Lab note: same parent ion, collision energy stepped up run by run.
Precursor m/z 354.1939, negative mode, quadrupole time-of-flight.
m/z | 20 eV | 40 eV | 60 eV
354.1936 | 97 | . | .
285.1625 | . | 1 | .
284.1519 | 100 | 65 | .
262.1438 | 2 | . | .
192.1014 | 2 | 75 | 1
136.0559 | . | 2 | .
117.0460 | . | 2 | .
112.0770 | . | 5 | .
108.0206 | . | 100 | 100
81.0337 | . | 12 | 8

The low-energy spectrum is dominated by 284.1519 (C15H18N5O-), the high-energy spectrum by 108.0206 (C4H2N3O-).
1. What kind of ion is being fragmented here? [M-H]-
2. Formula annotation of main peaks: 284.1519 C15H18N5O-, 108.0206 C4H2N3O-, 81.0337 C5H5O-
3. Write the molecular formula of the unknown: C19H25N5O2
4. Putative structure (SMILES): CCCC(=O)N1CCCC(C(=O)Nc2cnn(Cc3ccccn3)c2)C1
